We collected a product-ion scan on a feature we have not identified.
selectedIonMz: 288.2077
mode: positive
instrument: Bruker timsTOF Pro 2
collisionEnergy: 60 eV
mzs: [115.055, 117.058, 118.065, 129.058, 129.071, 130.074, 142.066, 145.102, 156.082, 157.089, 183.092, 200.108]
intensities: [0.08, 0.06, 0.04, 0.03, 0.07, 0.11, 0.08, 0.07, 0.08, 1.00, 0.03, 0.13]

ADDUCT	[M+H]+
FORMULA	C17H25N3O
GROUPS	amide, primary amine, benzene ring, indole
SMILES	CC(C)(CN)NC(=O)c1cc2cc(C(C)(C)C)ccc2[nH]1
